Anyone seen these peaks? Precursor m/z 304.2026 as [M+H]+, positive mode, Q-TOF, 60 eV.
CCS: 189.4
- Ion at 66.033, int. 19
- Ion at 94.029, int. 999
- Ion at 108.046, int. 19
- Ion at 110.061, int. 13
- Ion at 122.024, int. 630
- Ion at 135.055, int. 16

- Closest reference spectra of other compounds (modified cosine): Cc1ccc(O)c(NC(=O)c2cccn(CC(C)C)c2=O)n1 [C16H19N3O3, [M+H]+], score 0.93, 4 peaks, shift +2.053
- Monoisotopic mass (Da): 303.1947
- Formulas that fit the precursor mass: C10H25N9S (-0.1 ppm), C17H25N3O2 (+2.1 ppm), C16H30ClNO2 (-3.9 ppm); 10 CHNOPSFCl formulas within 10 ppm
- Provide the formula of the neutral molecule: C17H25N3O2
- Assign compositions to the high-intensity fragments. 122.024 C6H4NO2+, 94.029 C5H4NO+
- SMILES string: NC1CCCN(C(=O)c2ccnc(OC3CCCCC3)c2)C1
